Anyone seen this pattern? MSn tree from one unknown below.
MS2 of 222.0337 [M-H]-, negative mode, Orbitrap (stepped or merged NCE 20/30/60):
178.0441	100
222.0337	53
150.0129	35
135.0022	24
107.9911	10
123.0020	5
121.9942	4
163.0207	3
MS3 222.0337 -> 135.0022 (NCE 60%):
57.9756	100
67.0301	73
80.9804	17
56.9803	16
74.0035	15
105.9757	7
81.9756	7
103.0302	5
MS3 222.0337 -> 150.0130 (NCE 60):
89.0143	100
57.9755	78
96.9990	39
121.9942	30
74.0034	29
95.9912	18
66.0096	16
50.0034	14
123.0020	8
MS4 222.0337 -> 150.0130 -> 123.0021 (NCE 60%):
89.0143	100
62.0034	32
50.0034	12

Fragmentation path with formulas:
C9H8N3O2S- -(C3H5NO2)-> C6H3N2S-
C9H8N3O2S- -(C3H4O2)-> C6H4N3S- -(CHN)-> C5H3N2S-
Which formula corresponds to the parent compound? C9H9N3O2S. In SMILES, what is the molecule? CC(Nc1ncnc2sccc12)C(=O)O.
